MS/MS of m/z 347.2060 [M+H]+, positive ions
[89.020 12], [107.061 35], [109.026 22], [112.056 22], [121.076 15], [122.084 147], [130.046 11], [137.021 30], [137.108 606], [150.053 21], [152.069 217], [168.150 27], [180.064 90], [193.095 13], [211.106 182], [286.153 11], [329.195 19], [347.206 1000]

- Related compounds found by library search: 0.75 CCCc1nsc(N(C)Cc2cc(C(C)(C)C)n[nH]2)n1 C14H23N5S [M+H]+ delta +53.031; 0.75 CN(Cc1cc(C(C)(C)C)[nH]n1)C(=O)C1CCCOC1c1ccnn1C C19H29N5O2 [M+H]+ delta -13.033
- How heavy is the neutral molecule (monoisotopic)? 346.1980
- MolecularFormula: C16H25F3N4O
- Substructures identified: amide; tertiary amine; pyrrolidine; pyrazole; trifluoromethyl
- Please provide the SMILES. CN1CC(C(=O)N(C)Cc2cc(C(C)(C)C)[nH]n2)C(C(F)(F)F)C1
- Instrument: Bruker timsTOF Pro 2
- Energy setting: 20/40/60 eV combined
- Collision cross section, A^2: 182.3
